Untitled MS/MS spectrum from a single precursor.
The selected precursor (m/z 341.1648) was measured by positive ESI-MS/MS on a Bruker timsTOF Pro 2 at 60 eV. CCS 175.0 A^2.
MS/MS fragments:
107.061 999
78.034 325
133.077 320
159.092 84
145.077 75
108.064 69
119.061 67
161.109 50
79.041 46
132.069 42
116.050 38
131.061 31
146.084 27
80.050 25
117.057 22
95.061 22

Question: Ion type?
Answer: [M+H]+
Question: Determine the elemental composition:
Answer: C15H24N4O3S
Question: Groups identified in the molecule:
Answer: aniline nitrogen; sulfonamide; pyridine; piperidine; morpholine
Question: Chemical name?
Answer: N-methyl-N-[1-(pyridin-2-yl)piperidin-4-yl]morpholine-4-sulfonamide
Question: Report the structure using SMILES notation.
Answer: N(C)(C1CCN(c2ccccn2)CC1)S(=O)(=O)N1CCOCC1
